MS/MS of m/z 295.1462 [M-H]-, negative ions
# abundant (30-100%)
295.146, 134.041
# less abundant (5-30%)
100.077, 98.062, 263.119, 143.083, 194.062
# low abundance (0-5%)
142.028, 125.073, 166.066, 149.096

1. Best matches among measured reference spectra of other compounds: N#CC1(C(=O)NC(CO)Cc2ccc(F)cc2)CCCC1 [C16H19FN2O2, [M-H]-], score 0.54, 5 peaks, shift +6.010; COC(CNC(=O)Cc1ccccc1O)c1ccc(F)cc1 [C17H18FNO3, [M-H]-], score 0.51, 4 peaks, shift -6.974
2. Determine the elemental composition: C15H21FN2O3
3. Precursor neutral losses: CH4O (methanol) to 263.119
4. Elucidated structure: COC(CNC(=O)N1CCCC1CO)c1ccc(F)cc1
5. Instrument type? Bruker timsTOF Pro 2
6. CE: 20/40/60 eV combined
7. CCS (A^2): 171.1
